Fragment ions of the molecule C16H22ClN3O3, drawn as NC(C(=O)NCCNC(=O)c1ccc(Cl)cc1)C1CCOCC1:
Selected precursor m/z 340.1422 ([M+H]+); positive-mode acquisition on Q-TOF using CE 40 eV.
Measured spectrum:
Intense, >30%	182.037
Moderate, 5-30%	138.995 / 97.065 / 114.092
Faint, <5%	111.000 / 199.064
Collision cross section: 184.2
